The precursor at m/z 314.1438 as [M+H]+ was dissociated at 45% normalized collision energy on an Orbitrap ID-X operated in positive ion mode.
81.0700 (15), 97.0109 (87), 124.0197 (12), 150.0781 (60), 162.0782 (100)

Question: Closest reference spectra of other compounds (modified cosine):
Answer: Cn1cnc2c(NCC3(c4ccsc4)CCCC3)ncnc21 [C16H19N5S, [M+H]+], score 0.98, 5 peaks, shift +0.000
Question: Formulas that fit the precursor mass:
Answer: C16H19N5S (+1.3 ppm), C12H24FNO5S (+1.9 ppm), C11H23NO9 (-2.4 ppm), C13H26ClFNO2P (-2.7 ppm), C14H26Cl2FNO (-3.3 ppm); 15 CHNOPSFCl formulas within 5 ppm
Question: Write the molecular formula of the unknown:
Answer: C16H19N5S
Question: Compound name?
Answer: 3-[(1-methyl-1H-tetrazol-5-yl)sulfanyl]-N-(naphthalen-1-ylmethyl)propan-1-amine
Question: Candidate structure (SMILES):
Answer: Cn1nnnc1SCCCNCc1cccc2ccccc12
